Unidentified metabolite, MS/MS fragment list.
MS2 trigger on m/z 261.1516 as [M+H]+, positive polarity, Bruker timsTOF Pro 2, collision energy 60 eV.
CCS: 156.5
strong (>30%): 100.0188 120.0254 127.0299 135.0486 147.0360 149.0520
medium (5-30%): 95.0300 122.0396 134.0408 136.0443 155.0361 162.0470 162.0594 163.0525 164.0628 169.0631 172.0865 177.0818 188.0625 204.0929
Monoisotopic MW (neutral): 260.1437. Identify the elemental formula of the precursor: C14H18FN4+. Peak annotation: 188.0625 C10H7FN3+; 172.0865 C10H10N3+; 169.0631 C10H7N3+; 164.0628 C8H7FN3+; 162.0470 C8H5FN3+; 149.0520 C8H6FN2+; 147.0360 C8H4FN2+; 127.0299 C8H3N2+. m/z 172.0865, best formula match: C10H10N3+. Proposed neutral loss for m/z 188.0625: C4H11N. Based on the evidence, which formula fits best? C14H17FN4. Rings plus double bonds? 8. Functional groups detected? secondary amine, aniline nitrogen, benzene ring, piperazine, pyrimidine, aryl fluoride. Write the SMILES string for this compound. CC1CN(c2ncnc3cccc(F)c23)CC(C)N1.
